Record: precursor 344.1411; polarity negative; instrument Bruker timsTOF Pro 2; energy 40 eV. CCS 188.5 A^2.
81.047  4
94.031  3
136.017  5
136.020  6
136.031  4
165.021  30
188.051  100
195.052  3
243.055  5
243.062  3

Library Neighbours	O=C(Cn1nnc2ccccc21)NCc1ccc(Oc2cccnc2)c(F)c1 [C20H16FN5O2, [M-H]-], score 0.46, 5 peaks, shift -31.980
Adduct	[M-H]-
Formula	C18H20FN3O3
Fragments	188.051 C11H7FNO-; 136.020 C7H3FNO-
Name	(2R)-N-{[3-fluoro-4-(pyridin-3-yloxy)phenyl]methyl}-2-(hydroxymethyl)pyrrolidine-1-carboxamide
Smiles	O=C(NCc1ccc(Oc2cccnc2)c(F)c1)N1CCCC1CO
